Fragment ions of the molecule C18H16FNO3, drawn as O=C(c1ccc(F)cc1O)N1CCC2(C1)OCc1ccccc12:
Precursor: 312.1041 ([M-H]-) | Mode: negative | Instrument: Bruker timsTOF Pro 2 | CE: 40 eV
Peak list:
mz,intensity,formula
312.104,389,C18H15FNO3-
294.094,191,C18H13FNO2-
264.082,347,C17H11FNO-
156.082,907,C11H10N-
155.014,136,C10H3O2-
154.030,999,C7H5FNO2-
147.082,114,
144.081,382,C10H10N-
136.020,382,C7H3FNO-
117.070,372,C9H9-
111.025,912,C6H4FO-
110.018,314,C6H3FO-
